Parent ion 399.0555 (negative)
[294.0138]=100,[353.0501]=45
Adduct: [M+HCOO]-
Neutral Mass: 354.0579
Formula: C15H19BrN2O3
Fragments: 353.0501 C15H18BrN2O3-; 294.0138 C13H13BrNO2-
Neutral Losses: CH2O2 (formic acid from the adduct) to 353.0501
Smiles: Cc1cc(Br)cc(C(=O)N2CCCC(O)(CC(N)=O)C2)c1
Instrument: Bruker timsTOF Pro 2
Collision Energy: 20 eV
Ccs: 182.0
